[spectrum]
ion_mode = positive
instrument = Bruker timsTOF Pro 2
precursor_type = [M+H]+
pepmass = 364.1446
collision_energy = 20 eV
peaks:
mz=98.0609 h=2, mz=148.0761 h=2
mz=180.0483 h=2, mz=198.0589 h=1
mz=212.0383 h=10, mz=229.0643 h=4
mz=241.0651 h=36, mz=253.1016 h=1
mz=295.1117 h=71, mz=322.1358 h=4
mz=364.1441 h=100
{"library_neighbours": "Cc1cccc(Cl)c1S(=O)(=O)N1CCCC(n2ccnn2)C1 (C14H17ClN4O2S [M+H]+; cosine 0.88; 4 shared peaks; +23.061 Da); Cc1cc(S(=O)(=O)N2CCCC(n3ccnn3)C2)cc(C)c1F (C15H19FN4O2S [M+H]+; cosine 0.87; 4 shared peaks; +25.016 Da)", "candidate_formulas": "C16H21N5O3S (+2.2 ppm), C14H23FN3O5P (+3.8 ppm), C11H27FN3O5PS (-5.5 ppm); 84 CHNOPSFCl formulas within 10 ppm", "formula": "C16H21N5O3S", "fragments": "322.1358 C14H20N5O2S+, 295.1117 C14H19N2O3S+, 241.0651 C10H13N2O3S+, 229.0643 C9H13N2O3S+, 212.0383 C9H10NO3S+", "smiles": "c1(C)ccc(S(=O)(=O)N2CCC(n3cncn3)CC2)cc1NC(C)=O", "name": "N-(2-methyl-5-{[4-(1H-1,2,4-triazol-1-yl)piperidin-1-yl]sulfonyl}phenyl)acetamide"}
